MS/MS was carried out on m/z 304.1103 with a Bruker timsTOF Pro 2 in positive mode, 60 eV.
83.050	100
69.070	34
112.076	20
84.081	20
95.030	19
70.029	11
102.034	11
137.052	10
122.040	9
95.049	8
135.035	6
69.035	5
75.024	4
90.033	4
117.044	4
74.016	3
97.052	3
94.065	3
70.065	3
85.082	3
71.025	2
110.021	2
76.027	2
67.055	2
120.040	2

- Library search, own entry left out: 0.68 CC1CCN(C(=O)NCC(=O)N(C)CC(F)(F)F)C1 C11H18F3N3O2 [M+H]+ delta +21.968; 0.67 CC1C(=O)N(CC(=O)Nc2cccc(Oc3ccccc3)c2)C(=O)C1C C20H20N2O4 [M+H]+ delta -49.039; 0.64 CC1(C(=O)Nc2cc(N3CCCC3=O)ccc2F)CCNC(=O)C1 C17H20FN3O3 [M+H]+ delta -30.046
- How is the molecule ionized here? [M+H]+
- Formula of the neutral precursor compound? C15H14FN3O3
- Looking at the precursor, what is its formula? C15H15FN3O3+
- Fragment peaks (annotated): 137.052 C7H6FN2+, 112.076 C6H10NO+, 95.049 C6H7O+, 95.030 C6H4F+, 84.081 C5H10N+, 83.050 C5H7O+, 70.029 C3H4NO+, 69.070 C5H9+
- Can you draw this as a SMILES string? CC1C(=O)N(Cc2nc(-c3ccccc3F)no2)C(=O)C1C
